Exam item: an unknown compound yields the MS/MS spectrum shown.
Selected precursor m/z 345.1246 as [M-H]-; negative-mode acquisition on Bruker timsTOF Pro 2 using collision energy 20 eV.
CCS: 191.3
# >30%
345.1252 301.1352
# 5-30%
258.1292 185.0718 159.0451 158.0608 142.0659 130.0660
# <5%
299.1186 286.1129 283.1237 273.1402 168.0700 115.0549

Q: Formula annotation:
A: C21H18N2O3
Q: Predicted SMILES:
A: C(=O)(NC1(C(=O)O)Cc2ccccc2C1)c1cc(C)nc2ccccc12
